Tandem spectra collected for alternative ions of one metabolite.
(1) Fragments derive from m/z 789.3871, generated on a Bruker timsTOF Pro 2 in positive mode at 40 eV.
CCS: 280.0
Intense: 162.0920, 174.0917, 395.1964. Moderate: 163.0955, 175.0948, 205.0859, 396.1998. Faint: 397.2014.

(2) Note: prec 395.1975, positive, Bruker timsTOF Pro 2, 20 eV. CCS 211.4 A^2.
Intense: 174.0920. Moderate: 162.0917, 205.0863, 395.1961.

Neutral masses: 394.1899 from 789.3871 as [2M+H]+, 394.1902 from 395.1975 as [M+H]+.
Give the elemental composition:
C23H26N2O4
What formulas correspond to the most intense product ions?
from the [2M+H]+ precursor, 395.1964 C23H27N2O4+, 205.0859 C12H13O3+, 174.0917 C11H12NO+, 162.0920 C10H12NO+
Write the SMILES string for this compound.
O=C(NCc1ccc(N2CCCC2=O)cc1)c1ccc(OCC2CCCO2)cc1
